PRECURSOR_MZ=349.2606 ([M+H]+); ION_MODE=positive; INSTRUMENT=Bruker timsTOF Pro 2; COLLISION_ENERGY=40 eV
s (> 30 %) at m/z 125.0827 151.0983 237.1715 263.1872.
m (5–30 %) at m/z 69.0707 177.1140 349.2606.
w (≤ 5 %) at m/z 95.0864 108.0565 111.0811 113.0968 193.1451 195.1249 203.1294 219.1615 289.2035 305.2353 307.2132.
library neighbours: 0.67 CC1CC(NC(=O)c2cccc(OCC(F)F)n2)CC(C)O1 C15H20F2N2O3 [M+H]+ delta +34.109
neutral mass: 348.2525
candidate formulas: C12H32N10S (+0.3 ppm), C19H32N4O2 (+2.3 ppm), C18H37ClN2O2 (-3.0 ppm), C18H36O6 (+6.1 ppm), C14H30F2N8 (-8.1 ppm); 13 CHNOPSFCl formulas within 10 ppm
formula: C19H32N4O2
smiles: n1c(NC2CC(C)OC(C)C2)ncc(C)c1NC1CC(C)OC(C)C1
